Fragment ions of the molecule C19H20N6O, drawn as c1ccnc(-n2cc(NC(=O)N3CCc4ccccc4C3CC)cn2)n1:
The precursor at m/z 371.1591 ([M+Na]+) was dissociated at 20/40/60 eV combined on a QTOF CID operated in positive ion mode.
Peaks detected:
strong (>30%): 210.0382 371.1613
medium (5-30%): 139.1074 307.0691
CCS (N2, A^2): 205.8
